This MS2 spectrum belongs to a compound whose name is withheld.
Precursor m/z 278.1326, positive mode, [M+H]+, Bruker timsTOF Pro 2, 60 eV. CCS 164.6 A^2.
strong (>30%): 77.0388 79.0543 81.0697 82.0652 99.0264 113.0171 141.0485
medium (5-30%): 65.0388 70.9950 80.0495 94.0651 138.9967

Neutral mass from [M+H]+: 278.1326 - 1.0073 = 277.1253 Da.
20 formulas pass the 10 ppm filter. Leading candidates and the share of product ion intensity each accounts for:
C14H19N3OS +1.6 ppm, 100%
C11H20FN3O2S -2.5 ppm, 96%
C7H16FN9S +7.2 ppm, 96%
m/z 138.9967 is explained by C14H19N3OS as C5H3N2OS+; no subformula of C7H16FN9S matches it.
Most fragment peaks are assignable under C14H19N3OS, so it is kept (+1.6 ppm, RDBE 7).
Subformula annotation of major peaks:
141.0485 C6H9N2S+, loss of C8H11NO
113.0171 C4H5N2S+, loss of C10H15NO
82.0652 C5H8N+, loss of C9H12N2OS
81.0697 C6H9+, loss of C8H11N3OS
80.0495 C5H6N+, loss of C9H14N2OS
79.0543 C6H7+, loss of C8H13N3OS
77.0388 C6H5+, loss of C8H15N3OS
Fragment-to-structure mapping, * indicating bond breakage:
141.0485 *Nc1nc(C2CC2)cs1
82.0652 *C1(*)CCNCC1
80.0495 *C1(*)CCNCC1
Output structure O=C(Nc1nc(C2CC2)cs1)C1CC12CCNCC2, formula C14H19N3OS.
